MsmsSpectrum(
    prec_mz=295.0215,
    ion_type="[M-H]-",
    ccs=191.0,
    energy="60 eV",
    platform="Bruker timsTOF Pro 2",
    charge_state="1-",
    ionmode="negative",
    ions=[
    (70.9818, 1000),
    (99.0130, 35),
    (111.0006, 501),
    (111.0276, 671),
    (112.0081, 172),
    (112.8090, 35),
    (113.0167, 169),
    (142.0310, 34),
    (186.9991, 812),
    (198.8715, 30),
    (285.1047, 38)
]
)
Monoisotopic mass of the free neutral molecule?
296.0289
PRECURSOR_FORMULA:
C12H11N2O3S2-
Major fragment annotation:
113.0167 C4H5N2S-; 111.0276 C6H7S-; 111.0006 C4H3N2S-
m/z 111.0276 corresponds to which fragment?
C6H7S-
Anyone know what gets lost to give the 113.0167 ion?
C8H6O3S
Write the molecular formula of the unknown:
C12H12N2O3S2
Unsaturation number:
8
List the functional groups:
carboxylic acid, amide, thiophene, thiazole
Can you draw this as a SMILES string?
CCc1ccc(C(=O)NCc2nc(C(=O)O)cs2)s1
What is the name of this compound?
2-{[(5-ethylthiophen-2-yl)formamido]methyl}-1,3-thiazole-4-carboxylic acid
